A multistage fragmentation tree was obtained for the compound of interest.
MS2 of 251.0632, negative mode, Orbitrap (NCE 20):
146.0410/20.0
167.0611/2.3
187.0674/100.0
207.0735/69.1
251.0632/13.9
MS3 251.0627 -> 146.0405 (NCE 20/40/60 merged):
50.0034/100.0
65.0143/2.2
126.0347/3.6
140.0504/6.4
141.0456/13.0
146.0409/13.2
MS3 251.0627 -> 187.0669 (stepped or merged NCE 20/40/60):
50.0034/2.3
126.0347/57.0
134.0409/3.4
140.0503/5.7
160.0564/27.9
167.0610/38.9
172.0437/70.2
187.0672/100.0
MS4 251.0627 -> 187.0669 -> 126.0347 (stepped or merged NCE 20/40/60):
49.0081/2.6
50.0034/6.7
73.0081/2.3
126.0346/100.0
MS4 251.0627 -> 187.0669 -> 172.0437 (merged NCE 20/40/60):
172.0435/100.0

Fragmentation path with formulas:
C12H9F2N2O2- -(CHFO2)-> C11H8FN2- -(C2H4FN)-> C9H4N-
C12H9F2N2O2- -(CHFO2)-> C11H8FN2- -(CH3)-> C10H5FN2-
Which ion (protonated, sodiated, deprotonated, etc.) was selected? [M-H]-. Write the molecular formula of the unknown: C12H10F2N2O2. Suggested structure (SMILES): Cc1nn(-c2ccccc2)c(C(F)F)c1C(=O)O. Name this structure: 5-(difluoromethyl)-3-methyl-1-phenyl-1H-pyrazole-4-carboxylic acid.
